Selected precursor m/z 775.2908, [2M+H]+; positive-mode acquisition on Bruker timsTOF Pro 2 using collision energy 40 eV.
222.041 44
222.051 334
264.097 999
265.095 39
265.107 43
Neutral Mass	387.1430
Formula	C19H21N3O6
Precursor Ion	C38H43N6O12+
Rdbe	11
Smiles	COc1cc(C2C(C(=O)OC(C)C)=C(C)Nc3[nH]c(=O)[nH]c(=O)c32)ccc1O
